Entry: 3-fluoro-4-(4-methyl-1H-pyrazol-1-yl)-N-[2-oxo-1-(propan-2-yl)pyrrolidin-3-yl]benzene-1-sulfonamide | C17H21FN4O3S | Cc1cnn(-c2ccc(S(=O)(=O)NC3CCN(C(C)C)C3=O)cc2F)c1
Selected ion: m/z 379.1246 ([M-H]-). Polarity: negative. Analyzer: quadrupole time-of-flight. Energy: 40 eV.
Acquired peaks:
strong (>30%): 175.068 [C10H8FN2-]
medium (5-30%): 239.031 [C10H8FN2O2S-] 155.063 128.051 191.063
weak (<5%): 216.094
CCS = 195.9
